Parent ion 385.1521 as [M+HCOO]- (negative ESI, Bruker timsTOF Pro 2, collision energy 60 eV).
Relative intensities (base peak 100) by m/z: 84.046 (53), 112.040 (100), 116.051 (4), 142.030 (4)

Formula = C18H20N4O3
Smiles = CNC(=O)C1CC(=O)N(C2CN(C(=O)Cc3cccc(C#N)c3)C2)C1
